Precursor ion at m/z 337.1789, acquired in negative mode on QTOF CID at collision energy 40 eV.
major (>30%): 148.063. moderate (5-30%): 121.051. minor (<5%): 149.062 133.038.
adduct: [M-H]-
neutral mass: 338.1855
precursor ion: C18H21N6O-
fragments: 148.063 C6H6N5-; 121.051 C5H5N4-
formula: C18H22N6O
rdbe: 11
groups: alcohol; tertiary amine; benzene ring; pyrrolidine; pyrazole; pyrimidine
smiles: Cn1ncc2c(NCc3ccccc3CN3CCC(O)C3)ncnc21
name: 1-({2-[({1-methyl-1H-pyrazolo[3,4-d]pyrimidin-4-yl}amino)methyl]phenyl}methyl)pyrrolidin-3-ol
